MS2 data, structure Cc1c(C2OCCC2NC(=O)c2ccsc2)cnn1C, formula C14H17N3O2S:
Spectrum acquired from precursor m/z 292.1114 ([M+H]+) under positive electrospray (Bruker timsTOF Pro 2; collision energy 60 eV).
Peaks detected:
110.9906	100 <C5H3OS+>;
109.0770	7 <C6H9N2+>;
97.0765	3 <C5H9N2+>;
82.9954	29 <C4H3S+>
